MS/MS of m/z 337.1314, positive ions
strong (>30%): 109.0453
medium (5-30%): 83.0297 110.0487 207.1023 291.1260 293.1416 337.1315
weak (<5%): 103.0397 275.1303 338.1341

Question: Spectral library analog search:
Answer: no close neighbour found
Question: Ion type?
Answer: [M+H]+
Question: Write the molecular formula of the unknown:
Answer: C15H17FN4O4
Question: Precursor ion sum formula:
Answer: C15H18FN4O4+
Question: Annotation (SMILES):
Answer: C(=O)(Nc1nnn(Cc2ccccc2F)c1C)C(C)(OC)C(=O)O
Question: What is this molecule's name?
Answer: 2-({1-[(2-fluorophenyl)methyl]-5-methyl-1H-1,2,3-triazol-4-yl}carbamoyl)-2-methoxy-2-methylacetic acid
Question: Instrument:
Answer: Bruker timsTOF Pro 2
Question: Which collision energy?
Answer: stepped 20/40/60 eV
Question: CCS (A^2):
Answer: 178.8
